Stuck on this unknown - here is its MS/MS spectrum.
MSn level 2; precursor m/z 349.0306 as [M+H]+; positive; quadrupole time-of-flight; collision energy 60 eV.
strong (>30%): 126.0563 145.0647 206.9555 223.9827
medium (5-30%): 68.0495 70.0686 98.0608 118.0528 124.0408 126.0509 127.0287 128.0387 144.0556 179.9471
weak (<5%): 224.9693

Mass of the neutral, [M+H]+ basis: 349.0306 - 1.0073 = 348.0233 Da
The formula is C14H13BrN4O2 (+3.3 ppm, RDBE 10).
MS2 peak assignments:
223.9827 C8H7BrN3+, loss of C6H7NO2
206.9555 C8H4BrN2+, loss of C6H10N2O2
144.0556 C8H6N3+, loss of C6H8BrNO2
128.0387 C8H4N2+, loss of C6H10BrN2O2
127.0287 C8H3N2+, loss of C6H11BrN2O2
126.0563 C6H8NO2+, loss of C8H6BrN3
124.0408 C6H6NO2+, loss of C8H8BrN3
The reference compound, CN1CCC(C(=O)Nc2ccc3cc(Br)cnc3n2)C1=O, has the formula C14H13BrN4O2.
